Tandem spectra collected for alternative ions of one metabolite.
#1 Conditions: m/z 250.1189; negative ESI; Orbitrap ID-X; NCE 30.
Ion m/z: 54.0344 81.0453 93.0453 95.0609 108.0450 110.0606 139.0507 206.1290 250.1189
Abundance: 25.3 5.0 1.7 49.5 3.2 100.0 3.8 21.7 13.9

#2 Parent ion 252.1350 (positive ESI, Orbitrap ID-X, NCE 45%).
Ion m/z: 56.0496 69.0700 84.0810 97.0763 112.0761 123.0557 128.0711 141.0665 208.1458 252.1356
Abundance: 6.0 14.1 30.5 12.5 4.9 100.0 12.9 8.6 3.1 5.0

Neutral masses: 251.1262 from 250.1189 as [M-H]-, 251.1277 from 252.1350 as [M+H]+.
1. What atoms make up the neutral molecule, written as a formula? C12H17N3O3
2. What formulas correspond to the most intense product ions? from the [M+H]+ precursor, 128.0711 C6H10NO2+, 123.0557 C6H7N2O+, 97.0763 C5H9N2+, 84.0810 C5H10N+, 69.0700 C5H9+
3. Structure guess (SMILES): Cc1cc(C(=O)N2CCCCC2C(=O)O)n(C)n1
